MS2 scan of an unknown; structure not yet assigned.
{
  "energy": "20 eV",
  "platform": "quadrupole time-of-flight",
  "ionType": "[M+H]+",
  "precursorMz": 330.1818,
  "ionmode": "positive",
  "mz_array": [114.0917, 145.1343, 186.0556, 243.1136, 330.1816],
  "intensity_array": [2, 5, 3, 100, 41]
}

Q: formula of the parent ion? C18H24N3O3+. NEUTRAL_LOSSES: C4H9NO (morpholine) to 243.1136. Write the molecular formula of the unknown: C18H23N3O3. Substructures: amide; tertiary amine; benzene ring; morpholine. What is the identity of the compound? N-methyl-N-[2-(morpholin-4-yl)ethyl]-2-(2-phenyl-1,3-oxazol-4-yl)acetamide. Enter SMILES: CN(CCN1CCOCC1)C(=O)Cc1coc(-c2ccccc2)n1.
